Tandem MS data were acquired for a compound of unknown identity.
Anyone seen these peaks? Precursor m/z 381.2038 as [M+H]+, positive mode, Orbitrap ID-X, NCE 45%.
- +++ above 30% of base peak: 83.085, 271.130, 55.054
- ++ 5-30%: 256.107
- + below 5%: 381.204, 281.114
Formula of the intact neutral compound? C20H24N6O2
Report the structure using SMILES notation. COc1ccc(Nc2ncnc3c2cnn3C)cc1NC(=O)C1CCCCC1
